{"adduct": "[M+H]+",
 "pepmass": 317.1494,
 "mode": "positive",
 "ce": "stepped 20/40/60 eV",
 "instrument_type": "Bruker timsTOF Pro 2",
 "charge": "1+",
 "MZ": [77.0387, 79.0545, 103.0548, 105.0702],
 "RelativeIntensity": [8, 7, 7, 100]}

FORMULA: C17H20N2O4
SMILES: CCOC(=O)CN(Cc1ccc(C)cc1)C(=O)c1cc(C)on1
